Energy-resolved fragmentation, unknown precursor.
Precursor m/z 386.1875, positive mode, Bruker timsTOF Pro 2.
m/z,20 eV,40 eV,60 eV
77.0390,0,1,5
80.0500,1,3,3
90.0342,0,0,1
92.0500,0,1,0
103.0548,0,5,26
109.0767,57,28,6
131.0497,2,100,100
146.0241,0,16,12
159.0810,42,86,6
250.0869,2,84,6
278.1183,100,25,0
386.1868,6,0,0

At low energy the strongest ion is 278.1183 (C18H16NO2+), but at high energy 131.0497 (C9H7O+) outgrows it.
- Ionized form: [M+H]+
- Formula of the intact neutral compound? C24H23N3O2
- Can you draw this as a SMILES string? O=C(Nc1ccccc1C(=O)NCc1cccnc1)c1ccc(C2CCC2)cc1
